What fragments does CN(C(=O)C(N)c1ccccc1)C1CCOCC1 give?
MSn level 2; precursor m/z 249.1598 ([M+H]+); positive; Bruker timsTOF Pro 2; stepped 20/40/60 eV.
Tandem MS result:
77.039|10 <C6H5+>;79.055|30 <C6H7+>;83.049|19 <C5H7O+>;91.055|28 <C7H7+>;106.066|100 <C7H8N+>;114.092|34 <C6H12NO+>;116.107|13 <C6H14NO+>;120.081|13 <C8H10N+>;150.092|18 <C9H12NO+>;204.139|77 <C13H18NO+>;232.134|7 <C14H18NO2+>;249.159|6 <C14H21N2O2+>
Ion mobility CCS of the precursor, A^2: 157.5
